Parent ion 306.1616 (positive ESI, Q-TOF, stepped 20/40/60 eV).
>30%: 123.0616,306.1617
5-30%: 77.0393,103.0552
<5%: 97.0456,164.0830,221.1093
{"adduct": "[M+H]+", "neutral_mass": "305.1540", "precursor_ion": "C16H21FN3O2+", "fragments": "123.0616 C8H8F+", "formula": "C16H20FN3O2", "rdbe": "8", "groups": "alcohol; tertiary amine; benzene ring; pyrrolidine; pyrazole; aryl fluoride", "smiles": "O(c1cnn(C)c1)C1CN(Cc2ccc(F)c(C)c2)CC1O"}
